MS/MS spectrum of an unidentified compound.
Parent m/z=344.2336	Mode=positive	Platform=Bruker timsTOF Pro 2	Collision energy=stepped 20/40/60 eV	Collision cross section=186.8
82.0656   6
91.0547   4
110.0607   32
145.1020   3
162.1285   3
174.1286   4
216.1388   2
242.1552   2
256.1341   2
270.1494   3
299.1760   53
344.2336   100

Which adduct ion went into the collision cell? [M+H]+. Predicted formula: C20H29N3O2. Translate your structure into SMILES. CN(C)CCN1CC(C(=O)N2CCC(Cc3ccccc3)C2)CC1=O. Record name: 4-(3-benzylpyrrolidine-1-carbonyl)-1-[2-(dimethylamino)ethyl]pyrrolidin-2-one.
